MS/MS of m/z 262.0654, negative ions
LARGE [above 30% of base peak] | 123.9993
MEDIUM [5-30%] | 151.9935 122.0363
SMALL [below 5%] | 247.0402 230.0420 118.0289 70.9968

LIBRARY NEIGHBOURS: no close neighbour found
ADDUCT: [M-H]-
FORMULA: C12H13N3O2S
FRAGMENTS: 122.0363 C5H4N3O-
NAME: 4-methanesulfinyl-N-(3-methyl-1H-pyrazol-4-yl)benzamide
SMILES: Cc1n[nH]cc1NC(=O)c1ccc(S(C)=O)cc1
INSTRUMENT: Bruker timsTOF Pro 2
COLLISION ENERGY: 40 eV
CCS: 163.5
